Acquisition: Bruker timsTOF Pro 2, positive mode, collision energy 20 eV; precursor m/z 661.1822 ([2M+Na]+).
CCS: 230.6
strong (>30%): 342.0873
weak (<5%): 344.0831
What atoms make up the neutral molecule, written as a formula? C13H16F3N3OS
Rings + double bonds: 6
